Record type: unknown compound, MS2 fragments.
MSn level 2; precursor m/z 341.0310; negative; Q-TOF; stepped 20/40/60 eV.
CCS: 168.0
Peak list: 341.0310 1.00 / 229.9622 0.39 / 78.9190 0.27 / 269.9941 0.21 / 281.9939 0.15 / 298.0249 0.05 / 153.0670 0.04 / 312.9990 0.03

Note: [M-H]- assumed; M = 341.0310 + 1.0073 = 342.0383 Da.
The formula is C14H16BrFN2O2 (+1.0 ppm, RDBE 7).
Working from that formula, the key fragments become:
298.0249 C13H14BrFNO-, loss of isocyanic acid (CHNO)
281.9939 C12H10BrFNO-, loss of C2H5NO
269.9941 C11H10BrFNO-, loss of C3H5NO
229.9622 C8H6BrFNO-, loss of C6H9NO
78.9190 Br-, loss of C14H15FN2O2; bromide
Explained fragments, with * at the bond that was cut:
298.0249 *CC1(NC(=O)c2cc(F)cc(Br)c2C)CCC1
281.9939 *C1(NC(=O)c2cc(F)cc(Br)c2C)CCC1
269.9941 *c1c(Br)cc(F)cc1C(=O)NC1(*)CCC1
229.9622 *NC(=O)c1cc(F)cc(Br)c1C
This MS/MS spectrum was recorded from Fc1cc(Br)c(C)c(C(=O)NC2(CC(N)=O)CCC2)c1, which has the formula C14H16BrFN2O2.
